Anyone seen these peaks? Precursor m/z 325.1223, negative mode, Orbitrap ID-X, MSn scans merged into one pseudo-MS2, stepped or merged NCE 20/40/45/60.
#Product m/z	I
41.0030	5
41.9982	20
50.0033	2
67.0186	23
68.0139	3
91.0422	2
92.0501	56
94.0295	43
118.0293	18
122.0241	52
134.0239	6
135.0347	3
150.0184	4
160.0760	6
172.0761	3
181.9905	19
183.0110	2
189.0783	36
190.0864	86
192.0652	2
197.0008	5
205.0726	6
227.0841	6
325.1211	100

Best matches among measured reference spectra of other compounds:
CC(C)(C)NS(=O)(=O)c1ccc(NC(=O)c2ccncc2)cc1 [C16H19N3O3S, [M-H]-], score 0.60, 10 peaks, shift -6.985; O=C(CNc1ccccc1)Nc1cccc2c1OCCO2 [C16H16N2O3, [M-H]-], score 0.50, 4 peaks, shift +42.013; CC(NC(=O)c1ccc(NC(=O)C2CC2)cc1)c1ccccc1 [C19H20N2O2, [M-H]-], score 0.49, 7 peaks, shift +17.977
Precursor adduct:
[M-H]-
Monoisotopic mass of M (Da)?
326.1300
Empirical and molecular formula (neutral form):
C15H22N2O4S
Report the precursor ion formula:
C15H21N2O4S-
Major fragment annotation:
190.0864 C11H12NO2-; 189.0783 C11H11NO2-; 181.9905 C7H4NO3S-; 118.0293 C7H4NO-; 94.0295 C5H4NO-; 92.0501 C6H6N-; 67.0186 C4H3O-; 41.9982 CNO-
Fragment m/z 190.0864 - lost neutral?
C4H9NO2S
Which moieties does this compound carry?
amide; sulfonamide; benzene ring
Can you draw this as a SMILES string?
CC(C)(C)NS(=O)(=O)c1ccc(NC(=O)C2CCCO2)cc1
Identify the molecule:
N-[4-(tert-butylsulfamoyl)phenyl]oxolane-2-carboxamide
